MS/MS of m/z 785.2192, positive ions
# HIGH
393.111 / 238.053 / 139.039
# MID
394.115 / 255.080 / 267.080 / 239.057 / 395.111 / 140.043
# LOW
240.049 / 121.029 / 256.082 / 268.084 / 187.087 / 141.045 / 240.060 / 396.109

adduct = [2M+H]+
formula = C18H20N2O6S
fragments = 393.111 C18H21N2O6S+; 255.080 C11H15N2O3S+; 238.053 C11H12NO3S+; 139.039 C7H7O3+; 121.029 C7H5O2+
groups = carboxylic acid, amide, aniline nitrogen, sulfonamide, benzene ring, furan
smiles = c1cc2c(cc1C(=O)NCc1cc(C(=O)O)c(C)o1)CC(C)N2S(C)(=O)=O
instrument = Bruker timsTOF Pro 2
collision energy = 20/40/60 eV combined
ccs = 262.2
